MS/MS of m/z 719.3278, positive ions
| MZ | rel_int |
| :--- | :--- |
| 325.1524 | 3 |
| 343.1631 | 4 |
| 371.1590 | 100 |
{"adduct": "[2M+Na]+", "formula": "C18H24N2O5", "fragments": "343.1631 C17H24N2NaO4+, 325.1524 C17H22N2NaO3+", "rdbe": "8", "smiles": "O=C(CN1CCCCC(O)C1=O)NCc1cccc2c1OCCCO2", "name": "N-[(3,4-dihydro-2H-1,5-benzodioxepin-6-yl)methyl]-2-(3-hydroxy-2-oxoazepan-1-yl)acetamide", "instrument": "Bruker timsTOF Pro 2", "collision_energy": "60 eV", "ccs": "251.8"}
